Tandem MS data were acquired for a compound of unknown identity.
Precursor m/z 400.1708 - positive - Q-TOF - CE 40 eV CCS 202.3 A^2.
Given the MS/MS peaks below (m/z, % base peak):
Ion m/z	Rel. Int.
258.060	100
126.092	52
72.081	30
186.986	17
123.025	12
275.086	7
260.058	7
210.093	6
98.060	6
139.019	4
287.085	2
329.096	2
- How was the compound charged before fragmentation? [M+H]+
- Which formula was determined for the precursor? C18H27FN3O4S+
- Formula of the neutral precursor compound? C18H26FN3O4S
- Which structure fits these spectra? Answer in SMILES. CCN(CC)S(=O)(=O)c1ccc(F)c(C(=O)NCCC(=O)N2CCCC2)c1
